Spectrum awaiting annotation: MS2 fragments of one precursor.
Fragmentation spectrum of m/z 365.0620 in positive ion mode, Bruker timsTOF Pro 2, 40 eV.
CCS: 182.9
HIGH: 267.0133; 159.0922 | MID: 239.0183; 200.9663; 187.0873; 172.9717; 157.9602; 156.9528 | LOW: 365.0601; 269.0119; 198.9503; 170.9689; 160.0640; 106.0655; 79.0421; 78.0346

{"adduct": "[M+H]+", "formula": "C15H17BrN4O2", "smiles": "CCc1nc(C2(NC(=O)c3ccncc3Br)CCCC2)no1"}
